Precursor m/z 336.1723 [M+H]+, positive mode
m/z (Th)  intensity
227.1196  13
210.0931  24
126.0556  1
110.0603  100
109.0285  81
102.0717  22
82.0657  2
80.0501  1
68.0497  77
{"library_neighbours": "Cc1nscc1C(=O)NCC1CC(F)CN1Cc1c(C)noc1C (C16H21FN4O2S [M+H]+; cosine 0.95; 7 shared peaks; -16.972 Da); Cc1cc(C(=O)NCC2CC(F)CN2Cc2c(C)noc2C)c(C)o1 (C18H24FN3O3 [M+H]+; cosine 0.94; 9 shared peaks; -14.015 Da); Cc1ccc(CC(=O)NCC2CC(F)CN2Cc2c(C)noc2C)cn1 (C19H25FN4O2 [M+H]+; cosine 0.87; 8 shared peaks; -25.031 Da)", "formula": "C17H22FN3O3", "fragments": "110.0603 C6H8NO+; 109.0285 C6H5O2+; 68.0497 C4H6N+", "smiles": "Cc1noc(C)c1CN1CC(F)CC1CNC(=O)c1ccoc1C", "instrument": "Bruker timsTOF Pro 2", "collision_energy": "40 eV", "ccs": "176.1"}
